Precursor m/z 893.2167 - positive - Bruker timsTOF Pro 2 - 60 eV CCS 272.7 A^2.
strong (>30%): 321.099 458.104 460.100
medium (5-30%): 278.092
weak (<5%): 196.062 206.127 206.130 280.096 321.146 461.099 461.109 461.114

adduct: [2M+Na]+
formula: C19H22ClN5O3S
groups: amide; tertiary amine; thioether; benzene ring; piperazine; aryl chloride
name: 2-[4-(2-{[5-(2-chlorophenyl)-1,3,4-oxadiazol-2-yl]sulfanyl}acetyl)piperazin-1-yl]-N-cyclopropylacetamide
smiles: O=C(CN1CCN(C(=O)CSc2nnc(-c3ccccc3Cl)o2)CC1)NC1CC1
